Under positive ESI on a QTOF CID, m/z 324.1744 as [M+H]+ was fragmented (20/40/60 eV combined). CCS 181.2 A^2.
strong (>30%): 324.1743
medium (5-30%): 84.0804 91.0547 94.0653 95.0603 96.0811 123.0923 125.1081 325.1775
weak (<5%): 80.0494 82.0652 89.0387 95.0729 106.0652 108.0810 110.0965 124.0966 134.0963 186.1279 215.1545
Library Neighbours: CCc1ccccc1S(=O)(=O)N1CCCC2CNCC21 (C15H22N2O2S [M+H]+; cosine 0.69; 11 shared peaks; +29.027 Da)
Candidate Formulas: C16H25N3O2S (+1.2 ppm), C18H26ClNO2 (+5.9 ppm), C13H27Cl2N5 (+8.6 ppm); 27 CHNOPSFCl formulas within 10 ppm
Formula: C16H25N3O2S
Fragments: 123.0923 C7H11N2+; 96.0811 C6H10N+; 91.0547 C7H7+
Smiles: CN(C)Cc1ccc(S(=O)(=O)N2CCCC3CNCC32)cc1
